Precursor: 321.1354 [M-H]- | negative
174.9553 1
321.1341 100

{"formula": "C18H18N4O2", "instrument": "Orbitrap ID-X", "collision_energy": "NCE 20"}
